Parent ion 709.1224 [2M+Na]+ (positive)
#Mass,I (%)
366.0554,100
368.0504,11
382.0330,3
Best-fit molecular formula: C13H17N3O4S2. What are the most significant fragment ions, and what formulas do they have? 366.0554 C13H17N3NaO4S2+. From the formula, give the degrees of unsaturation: 7. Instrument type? Bruker timsTOF Pro 2. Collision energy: 40 eV. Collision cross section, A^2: 250.6.
